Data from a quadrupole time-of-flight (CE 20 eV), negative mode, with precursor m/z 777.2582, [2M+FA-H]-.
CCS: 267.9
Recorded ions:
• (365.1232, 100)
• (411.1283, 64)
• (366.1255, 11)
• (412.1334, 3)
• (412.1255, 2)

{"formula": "C17H17F3N4O2"}
